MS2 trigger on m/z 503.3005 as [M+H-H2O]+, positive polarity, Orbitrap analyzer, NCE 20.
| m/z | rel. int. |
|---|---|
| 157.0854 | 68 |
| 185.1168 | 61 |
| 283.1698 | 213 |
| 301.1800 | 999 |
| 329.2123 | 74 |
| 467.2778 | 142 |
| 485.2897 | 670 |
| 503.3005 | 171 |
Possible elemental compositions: C25H49ClN4OS2 (+0.3 ppm), C29H44O8 (+0.3 ppm), C29H48Cl2F2O (-2.4 ppm); 84 CHNOPSFCl formulas within 5 ppm. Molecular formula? C29H44O8. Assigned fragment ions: 485.2897 C29H41O6+, 301.1800 C19H25O3+, 283.1698 C19H23O2+. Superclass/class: Triterpenoids. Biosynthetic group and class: Terpenoids / Steroids / Ecdysteroids. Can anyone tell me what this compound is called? Cyasterone. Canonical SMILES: CC1OC(=O)C(C)C1CC(O)C(C)(O)C1CCC2(O)C3=CC(=O)C4CC(O)C(O)CC4(C)C3CCC12C. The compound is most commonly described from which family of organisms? Lamiaceae.
